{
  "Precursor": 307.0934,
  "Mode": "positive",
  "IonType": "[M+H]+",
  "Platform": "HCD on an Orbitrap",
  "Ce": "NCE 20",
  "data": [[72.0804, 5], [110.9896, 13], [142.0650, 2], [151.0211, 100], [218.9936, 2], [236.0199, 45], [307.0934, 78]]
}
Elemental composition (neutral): C15H18N2OS2. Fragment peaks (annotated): 151.0211 C8H7OS+. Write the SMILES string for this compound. CSc1ccccc1C(=O)Nc1nc(C(C)(C)C)cs1.
